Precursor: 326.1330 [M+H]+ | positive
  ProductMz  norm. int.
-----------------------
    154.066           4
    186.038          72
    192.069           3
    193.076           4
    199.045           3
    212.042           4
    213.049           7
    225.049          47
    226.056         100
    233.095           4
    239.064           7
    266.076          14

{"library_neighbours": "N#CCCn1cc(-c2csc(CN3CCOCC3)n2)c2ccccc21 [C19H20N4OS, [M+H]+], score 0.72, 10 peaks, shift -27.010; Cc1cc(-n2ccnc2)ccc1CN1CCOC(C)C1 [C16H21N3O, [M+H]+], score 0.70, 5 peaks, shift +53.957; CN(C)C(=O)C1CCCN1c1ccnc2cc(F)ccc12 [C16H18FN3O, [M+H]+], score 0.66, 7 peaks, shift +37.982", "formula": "C18H19N3OS", "fragments": "266.076 C15H12N3S+; 239.064 C14H11N2S+; 226.056 C13H10N2S+; 225.049 C13H9N2S+; 213.049 C12H9N2S+; 212.042 C12H8N2S+; 154.066 C11H8N+", "smiles": "CC(C)OCc1nc(-c2cn(CCC#N)c3ccccc23)cs1", "instrument": "Bruker timsTOF Pro 2", "collision_energy": "40 eV", "ccs": "178.3"}
